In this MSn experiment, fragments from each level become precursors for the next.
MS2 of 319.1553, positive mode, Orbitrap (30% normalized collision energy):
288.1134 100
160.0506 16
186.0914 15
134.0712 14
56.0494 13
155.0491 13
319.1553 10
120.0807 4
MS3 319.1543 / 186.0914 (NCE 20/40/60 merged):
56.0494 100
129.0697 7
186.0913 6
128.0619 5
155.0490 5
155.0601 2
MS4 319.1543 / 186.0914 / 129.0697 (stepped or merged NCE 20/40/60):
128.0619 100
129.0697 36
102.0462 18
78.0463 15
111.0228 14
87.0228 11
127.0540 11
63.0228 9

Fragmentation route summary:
C19H19N4O+, minus C7H7N3 gives C12H12NO+, minus C2H3NO gives C10H9+
Which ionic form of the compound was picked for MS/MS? [M+H]+
What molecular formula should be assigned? C19H18N4O
Structure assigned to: N,2-dimethyl-4-phenyl-1,4-dihydropyrimido[1,2-a]benzimidazole-3-carboxamide
Molecular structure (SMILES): CNC(=O)C1=C(C)Nc2nc3ccccc3n2C1c1ccccc1
